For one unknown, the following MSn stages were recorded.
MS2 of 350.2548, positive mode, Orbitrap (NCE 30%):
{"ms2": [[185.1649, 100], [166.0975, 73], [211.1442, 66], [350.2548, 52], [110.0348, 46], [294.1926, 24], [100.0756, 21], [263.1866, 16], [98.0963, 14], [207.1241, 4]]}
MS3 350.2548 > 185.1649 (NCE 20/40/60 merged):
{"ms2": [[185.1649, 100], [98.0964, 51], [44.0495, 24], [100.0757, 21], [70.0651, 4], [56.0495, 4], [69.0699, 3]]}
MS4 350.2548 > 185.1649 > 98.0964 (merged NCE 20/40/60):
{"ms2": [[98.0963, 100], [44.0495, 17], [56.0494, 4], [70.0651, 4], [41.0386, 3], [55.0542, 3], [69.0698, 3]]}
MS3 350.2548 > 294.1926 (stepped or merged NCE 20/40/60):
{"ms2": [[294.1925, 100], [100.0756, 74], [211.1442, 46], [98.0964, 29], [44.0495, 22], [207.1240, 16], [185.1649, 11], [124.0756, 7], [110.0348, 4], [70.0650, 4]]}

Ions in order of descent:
C18H32N5O2+ -(C8H11N3O)-> C10H21N2O+ -(C4H9NO)-> C6H12N+
C18H32N5O2+ -(C4H8)-> C14H24N5O2+
ADDUCT: [M+H]+
FORMULA: C18H31N5O2
SMILES: CC(C)(C)n1cc(NC(=O)N2CCCC(CN3CCOCC3)C2)cn1
